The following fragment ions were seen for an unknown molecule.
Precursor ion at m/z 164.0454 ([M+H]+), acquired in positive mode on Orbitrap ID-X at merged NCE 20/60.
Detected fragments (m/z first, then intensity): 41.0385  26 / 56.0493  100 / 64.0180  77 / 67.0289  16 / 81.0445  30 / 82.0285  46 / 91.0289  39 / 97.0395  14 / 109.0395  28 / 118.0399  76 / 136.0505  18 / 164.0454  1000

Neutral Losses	CH2O2 (formic acid (or H2O + CO)) to 118.0399
Formula	C7H5N3O2
Smiles	O=C(O)c1cn2cccnc2n1
Name	Imidazo[1,2-a]pyrimidine-2-carboxylic acid
